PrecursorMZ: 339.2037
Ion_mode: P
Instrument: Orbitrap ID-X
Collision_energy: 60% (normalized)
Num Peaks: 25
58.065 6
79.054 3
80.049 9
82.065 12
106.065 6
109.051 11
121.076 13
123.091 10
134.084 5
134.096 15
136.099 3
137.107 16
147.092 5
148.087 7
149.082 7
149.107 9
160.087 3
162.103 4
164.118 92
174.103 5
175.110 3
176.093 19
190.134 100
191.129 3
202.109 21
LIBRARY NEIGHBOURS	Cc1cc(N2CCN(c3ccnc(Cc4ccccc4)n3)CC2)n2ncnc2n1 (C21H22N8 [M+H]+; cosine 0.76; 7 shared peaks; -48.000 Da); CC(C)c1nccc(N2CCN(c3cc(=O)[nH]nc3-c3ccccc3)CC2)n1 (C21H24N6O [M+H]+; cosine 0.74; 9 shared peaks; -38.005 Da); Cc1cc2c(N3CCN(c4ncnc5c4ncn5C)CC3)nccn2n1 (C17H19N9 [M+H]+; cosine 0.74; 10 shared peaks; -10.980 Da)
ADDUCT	[M+H]+
NEUTRAL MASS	338.1967
FORMULA	C17H22N8
PRECURSOR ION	C17H23N8+
SMILES	Cc1cc(N2CCN(c3nc(C)nc(C)c3C)CC2)n2ncnc2n1
